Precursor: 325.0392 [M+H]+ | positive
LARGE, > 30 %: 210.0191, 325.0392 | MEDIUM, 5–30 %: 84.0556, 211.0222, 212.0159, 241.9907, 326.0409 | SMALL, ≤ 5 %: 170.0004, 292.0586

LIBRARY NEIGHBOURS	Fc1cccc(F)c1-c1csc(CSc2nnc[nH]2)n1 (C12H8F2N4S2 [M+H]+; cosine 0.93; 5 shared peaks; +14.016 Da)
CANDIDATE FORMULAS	C14H16Cl2F2S (+0.4 ppm), C13H10F2N4S2 (+1.3 ppm), C10H3F3N8O2 (-3.6 ppm); 110 CHNOPSFCl formulas within 10 ppm
FORMULA	C13H10F2N4S2
SMILES	Cn1cnnc1SCc1nc(-c2c(F)cccc2F)cs1
NAME	3-({[4-(2,6-difluorophenyl)-1,3-thiazol-2-yl]methyl}sulfanyl)-4-methyl-4H-1,2,4-triazole
INSTRUMENT	Bruker timsTOF Pro 2
COLLISION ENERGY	20 eV
CCS	164.8
